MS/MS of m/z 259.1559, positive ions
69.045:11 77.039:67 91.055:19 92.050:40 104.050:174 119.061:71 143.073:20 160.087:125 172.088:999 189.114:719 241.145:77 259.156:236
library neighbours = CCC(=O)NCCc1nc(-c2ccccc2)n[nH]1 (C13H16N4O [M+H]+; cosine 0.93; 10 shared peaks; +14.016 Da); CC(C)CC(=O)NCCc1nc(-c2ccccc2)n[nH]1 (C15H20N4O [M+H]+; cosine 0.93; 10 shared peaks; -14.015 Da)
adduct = [M+H]+
candidate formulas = C6H20ClFN8 (+1.1 ppm), C14H18N4O (+2.2 ppm), C14H26S2 (+4.0 ppm), C13H23ClN2O (-4.9 ppm), C8H20F2N4O3 (-6.7 ppm); 10 CHNOPSFCl formulas within 10 ppm
formula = C14H18N4O
fragments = 241.145 C14H17N4+; 189.114 C10H13N4+; 172.088 C10H10N3+; 160.087 C9H10N3+; 77.039 C6H5+
smiles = CCCC(=O)NCCc1nc(-c2ccccc2)n[nH]1
name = N-[2-(3-phenyl-1H-1,2,4-triazol-5-yl)ethyl]butanamide
instrument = Bruker timsTOF Pro 2
collision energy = 20/40/60 eV combined
ccs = 161.1
